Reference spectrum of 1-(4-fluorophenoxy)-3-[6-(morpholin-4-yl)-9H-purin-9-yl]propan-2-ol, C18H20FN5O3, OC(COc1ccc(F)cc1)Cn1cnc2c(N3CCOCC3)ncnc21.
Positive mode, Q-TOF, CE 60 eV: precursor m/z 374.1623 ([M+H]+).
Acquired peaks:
LARGE, 30-100%: m/z 218.1044, 174.0780 [C8H8N5+], 246.1355, 162.0791
MEDIUM, 5-30%: m/z 202.1094, 160.0632, 135.0668 [C6H7N4+], 161.0766, 175.0855, 147.0673, 134.0606
